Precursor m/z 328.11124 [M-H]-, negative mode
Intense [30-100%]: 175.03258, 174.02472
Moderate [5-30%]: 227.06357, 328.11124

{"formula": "C17H19N3O2S", "precursor_ion": "C17H18N3O2S-", "rdbe": "10", "smiles": "COCCNC(=O)CCc1csc2nc(-c3ccccc3)cn12", "instrument": "Orbitrap ID-X", "collision_energy": "30% (normalized)"}
